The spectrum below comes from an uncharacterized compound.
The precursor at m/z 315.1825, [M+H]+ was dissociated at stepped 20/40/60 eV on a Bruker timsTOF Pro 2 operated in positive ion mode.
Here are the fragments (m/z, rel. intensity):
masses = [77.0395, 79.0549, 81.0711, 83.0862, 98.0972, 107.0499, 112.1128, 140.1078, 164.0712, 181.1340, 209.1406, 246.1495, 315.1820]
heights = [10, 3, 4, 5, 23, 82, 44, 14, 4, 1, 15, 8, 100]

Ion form [M+H]+; neutral M computed as 315.1825 - 1.0073 = 314.1752.
Formula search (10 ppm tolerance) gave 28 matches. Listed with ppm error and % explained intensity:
C14H23FN4O3 -0.6 ppm, 100%
C17H22N4O2 +3.0 ppm, 100%
C14H26N4O2S -7.7 ppm, 100%
Candidate C17H22N4O2 preferred (+3.0 ppm, RDBE 9); candidates such as C14H23FN4O3 achieve the same coverage only with more heteroatom kinds.
Formulas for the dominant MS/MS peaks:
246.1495 C15H20NO2+, loss of C2H3N3
209.1406 C10H17N4O+, loss of C7H6O
140.1078 C8H14NO+, loss of C9H9N3O
112.1128 C7H14N+, loss of C10H9N3O2
107.0499 C7H7O+, loss of C10H16N4O; hydroxybenzyl
98.0972 C6H12N+, loss of C11H11N3O2
83.0862 C6H11+, loss of C11H12N4O2
81.0711 C6H9+, loss of C11H14N4O2
77.0395 C6H5+, loss of C11H18N4O2; phenyl
Conclusion: N-cyclohexyl-N-[(4-hydroxyphenyl)methyl]-2-(1H-1,2,3-triazol-1-yl)acetamide, C17H22N4O2, O=C(Cn1ccnn1)N(Cc1ccc(O)cc1)C1CCCCC1.
